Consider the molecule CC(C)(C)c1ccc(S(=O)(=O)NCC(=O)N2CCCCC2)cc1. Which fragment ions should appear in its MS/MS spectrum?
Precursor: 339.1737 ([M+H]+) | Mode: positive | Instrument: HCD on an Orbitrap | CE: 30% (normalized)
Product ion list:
{"msms": [[69.0695, 0.102, "C5H9+"], [86.0959, 0.631, "C5H12N+"], [91.0537, 0.229], [112.0210, 0.240, "C5H6NS+"], [112.0751, 1.000, "C6H10NO+"], [161.1067, 0.155], [181.0676, 0.331, "C10H13OS+"], [197.0626, 0.307, "C10H13O2S+"], [205.0638, 0.248, "C7H13N2O3S+"], [210.0939, 0.132, "C11H16NOS+"], [226.0893, 0.109, "C11H16NO2S+"], [293.1682, 0.211, "C16H25N2OS+"], [321.1627, 0.329, "C17H25N2O2S+"], [339.1730, 0.890, "C17H27N2O3S+"]]}
